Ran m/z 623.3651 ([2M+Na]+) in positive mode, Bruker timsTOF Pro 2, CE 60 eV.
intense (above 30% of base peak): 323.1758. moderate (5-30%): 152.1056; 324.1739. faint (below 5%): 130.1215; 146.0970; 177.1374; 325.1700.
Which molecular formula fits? C15H28N2O2S. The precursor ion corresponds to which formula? C30H56N4NaO4S2+. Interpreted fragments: 152.1056 C7H15NNaO+; 130.1215 C7H16NO+. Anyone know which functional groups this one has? alcohol; urea; thioether. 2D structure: CCSC1CCC(NC(=O)NC2CCCCC2CO)C1.
